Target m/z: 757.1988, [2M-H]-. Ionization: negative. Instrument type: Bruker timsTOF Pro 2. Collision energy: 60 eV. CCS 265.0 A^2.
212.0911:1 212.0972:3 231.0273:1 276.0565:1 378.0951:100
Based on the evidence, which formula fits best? C17H21N3O3S2. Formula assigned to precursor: C34H41N6O6S4-. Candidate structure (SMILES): CCc1cccc(NC(=O)c2cc(S(=O)(=O)N3CCSCC3)c[nH]2)c1.
